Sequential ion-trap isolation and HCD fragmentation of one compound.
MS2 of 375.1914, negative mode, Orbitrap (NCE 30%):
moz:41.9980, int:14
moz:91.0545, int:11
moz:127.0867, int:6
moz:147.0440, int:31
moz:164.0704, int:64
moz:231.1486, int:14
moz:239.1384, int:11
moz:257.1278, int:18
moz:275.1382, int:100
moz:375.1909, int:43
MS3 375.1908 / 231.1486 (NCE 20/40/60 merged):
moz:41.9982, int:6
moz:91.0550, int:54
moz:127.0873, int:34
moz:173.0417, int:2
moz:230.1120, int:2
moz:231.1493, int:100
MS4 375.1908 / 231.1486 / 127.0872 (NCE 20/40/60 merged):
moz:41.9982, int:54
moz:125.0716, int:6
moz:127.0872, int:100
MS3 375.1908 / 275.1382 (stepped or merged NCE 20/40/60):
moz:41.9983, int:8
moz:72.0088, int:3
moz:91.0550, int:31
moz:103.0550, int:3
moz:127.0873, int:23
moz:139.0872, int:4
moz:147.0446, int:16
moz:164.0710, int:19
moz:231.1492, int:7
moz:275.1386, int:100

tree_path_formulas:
C20H27N2O5-, minus C6H8O4 gives C14H19N2O-, minus C8H8 gives C6H11N2O-
C20H27N2O5-, minus C5H8O2 gives C15H19N2O3-
Question: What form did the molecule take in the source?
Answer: [M-H]-
Question: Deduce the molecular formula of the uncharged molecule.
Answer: C20H28N2O5
Question: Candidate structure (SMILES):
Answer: CC(C)(C)OC(=O)N1CCC(C(=O)NC(Cc2ccccc2)C(=O)O)CC1
